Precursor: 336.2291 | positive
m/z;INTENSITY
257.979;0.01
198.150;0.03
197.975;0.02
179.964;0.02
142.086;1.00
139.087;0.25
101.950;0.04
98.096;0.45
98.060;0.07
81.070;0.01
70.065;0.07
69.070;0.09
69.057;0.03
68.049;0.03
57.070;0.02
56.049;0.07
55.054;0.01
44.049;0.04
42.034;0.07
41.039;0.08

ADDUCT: [M+H]+
FORMULA: C18H29N3O3
FRAGMENTS: 142.086 C7H12NO2+, 139.087 C7H11N2O+, 98.096 C6H12N+, 69.070 C5H9+, 41.039 C3H5+
GROUPS: carbamate; piperidine; pyrimidine
SMILES: Cc1nc(C)c(C)c(OCC2CCN(C(=O)OC(C)(C)C)CC2)n1
INSTRUMENT: Orbitrap ID-X, MSn scans merged into one pseudo-MS2
COLLISION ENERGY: merged NCE 15/20/40/60
